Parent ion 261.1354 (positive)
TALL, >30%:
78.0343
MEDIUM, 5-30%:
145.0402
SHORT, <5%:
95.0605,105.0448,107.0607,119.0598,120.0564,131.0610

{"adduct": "[M+H]+", "formula": "C13H16N4O2", "fragments": "145.0402 C8H5N2O+, 95.0605 C5H7N2+", "smiles": "CC(C)NC(=O)CNc1cc(=O)n2ccccc2n1", "instrument": "Bruker timsTOF Pro 2", "collision_energy": "60 eV", "ccs": "160.8"}
